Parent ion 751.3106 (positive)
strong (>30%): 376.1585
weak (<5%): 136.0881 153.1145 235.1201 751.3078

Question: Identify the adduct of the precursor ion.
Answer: [2M+H]+
Question: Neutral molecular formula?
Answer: C18H19F2N5O2
Question: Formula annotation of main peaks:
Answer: 376.1585 C18H20F2N5O2+
Question: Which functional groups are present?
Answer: amide; lactam; benzene ring; aryl fluoride
Question: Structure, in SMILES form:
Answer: O=C(NCc1nnc2n1CCCC2)C1CC(=O)N(c2ccc(F)cc2F)C1
Question: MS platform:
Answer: Bruker timsTOF Pro 2
Question: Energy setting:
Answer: 20/40/60 eV combined
Question: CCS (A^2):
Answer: 254.7
